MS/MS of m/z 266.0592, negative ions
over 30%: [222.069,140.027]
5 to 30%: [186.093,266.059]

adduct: [M-H]-
candidate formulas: C13H14ClNO3 (+1.0 ppm), C11H13N3O3S (-4.8 ppm), C8H14FN3O4S (-9.1 ppm); 26 CHNOPSFCl formulas within 10 ppm
formula: C13H14ClNO3
groups: carboxylic acid, amide, benzene ring, aryl chloride
smiles: Cc1ccc(NC(=O)C2(C(=O)O)CC2C)cc1Cl
instrument: Bruker timsTOF Pro 2
collision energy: stepped 20/40/60 eV
ccs: 162.9
